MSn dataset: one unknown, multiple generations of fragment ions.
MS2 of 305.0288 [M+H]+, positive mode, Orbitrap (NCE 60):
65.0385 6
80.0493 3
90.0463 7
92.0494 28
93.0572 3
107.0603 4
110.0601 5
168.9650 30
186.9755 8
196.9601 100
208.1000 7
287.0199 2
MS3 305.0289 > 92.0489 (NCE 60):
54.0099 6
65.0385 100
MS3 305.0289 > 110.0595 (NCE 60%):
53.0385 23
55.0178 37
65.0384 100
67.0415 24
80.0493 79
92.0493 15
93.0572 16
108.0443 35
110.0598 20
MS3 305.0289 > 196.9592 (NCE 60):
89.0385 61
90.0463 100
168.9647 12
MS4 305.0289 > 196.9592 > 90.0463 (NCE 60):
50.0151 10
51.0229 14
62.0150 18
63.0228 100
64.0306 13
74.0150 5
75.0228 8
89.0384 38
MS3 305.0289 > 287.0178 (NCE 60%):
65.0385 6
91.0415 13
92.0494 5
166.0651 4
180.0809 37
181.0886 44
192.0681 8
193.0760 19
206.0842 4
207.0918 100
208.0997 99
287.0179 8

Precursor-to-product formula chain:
C14H14BrN2O+ -(C8H8BrNO)-> C6H6N+
C14H14BrN2O+ -(C6H8N2)-> C8H6BrO+ -(CBrO)-> C7H6+
C14H14BrN2O+ -(H2O)-> C14H12BrN2+
1. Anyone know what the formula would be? C14H13BrN2O
2. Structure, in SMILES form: c1ncccc1CNC(=O)c1ccc(C)c(Br)c1
3. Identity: 3-bromo-4-methyl-N-(3-pyridinylmethyl)benzamide
